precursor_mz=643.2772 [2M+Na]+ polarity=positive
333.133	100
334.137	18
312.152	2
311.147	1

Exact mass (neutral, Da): 310.1430. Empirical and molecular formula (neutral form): C17H18N4O2. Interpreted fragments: 333.133 C17H18N4NaO2+. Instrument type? Bruker timsTOF Pro 2. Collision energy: stepped 20/40 eV. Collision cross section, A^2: 238.9.
